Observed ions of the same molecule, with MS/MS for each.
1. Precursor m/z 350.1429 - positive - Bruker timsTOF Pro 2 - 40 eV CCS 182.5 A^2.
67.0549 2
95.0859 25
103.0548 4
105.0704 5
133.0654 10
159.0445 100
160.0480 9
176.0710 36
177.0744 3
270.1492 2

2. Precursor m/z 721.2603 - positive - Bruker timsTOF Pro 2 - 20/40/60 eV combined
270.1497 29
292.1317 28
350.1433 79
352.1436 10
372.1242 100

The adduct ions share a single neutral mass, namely 349.1356 from 350.1429 as [M+H]+; 349.1355 from 721.2603 as [2M+Na]+.
Q: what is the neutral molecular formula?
C18H23NO4S
Peak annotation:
from the [M+H]+ precursor, 176.0710 C10H10NO2+, 159.0445 C10H7O2+, 133.0654 C9H9O+, 105.0704 C8H9+, 95.0859 C7H11+
Output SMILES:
Cc1cccc2oc(C(=O)NCC3(S(C)(=O)=O)CCCCC3)cc12
